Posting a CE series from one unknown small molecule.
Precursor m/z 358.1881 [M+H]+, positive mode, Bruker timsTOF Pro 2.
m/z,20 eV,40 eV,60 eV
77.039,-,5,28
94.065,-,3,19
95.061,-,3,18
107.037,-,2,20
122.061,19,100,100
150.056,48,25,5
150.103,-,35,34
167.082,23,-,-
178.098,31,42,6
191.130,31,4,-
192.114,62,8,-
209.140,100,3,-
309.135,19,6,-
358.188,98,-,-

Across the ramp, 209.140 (C10H17N4O+) is the base peak at the low end and 122.061 (C7H8NO+) at the high end.
Question: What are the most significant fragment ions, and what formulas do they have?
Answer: 309.135 C17H17N4O2+; 209.140 C10H17N4O+; 192.114 C10H14N3O+; 191.130 C10H15N4+; 178.098 C9H12N3O+; 167.082 C8H11N2O2+; 150.103 C8H12N3+; 150.056 C8H8NO2+
Question: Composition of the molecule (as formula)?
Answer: C18H23N5O3
Question: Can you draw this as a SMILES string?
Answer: COc1cccc(CC(=O)NC2CCC(=O)N(C)C2c2ccnn2C)n1
